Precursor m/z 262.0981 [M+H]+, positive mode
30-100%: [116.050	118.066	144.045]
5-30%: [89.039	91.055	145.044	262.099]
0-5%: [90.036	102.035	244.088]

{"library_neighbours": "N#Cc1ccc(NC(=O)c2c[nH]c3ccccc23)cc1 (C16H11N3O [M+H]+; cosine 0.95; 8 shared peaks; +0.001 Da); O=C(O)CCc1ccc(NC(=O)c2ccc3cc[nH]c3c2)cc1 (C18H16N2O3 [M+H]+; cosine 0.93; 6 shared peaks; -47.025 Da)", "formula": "C16H11N3O", "precursor_ion": "C16H12N3O+", "fragments": "144.045 C9H6NO+, 118.066 C8H8N+, 116.050 C8H6N+", "smiles": "c1cccc2[nH]cc(C(=O)Nc3ccccc3C#N)c12", "instrument": "Bruker timsTOF Pro 2", "collision_energy": "20/40/60 eV combined", "ccs": "157.8"}
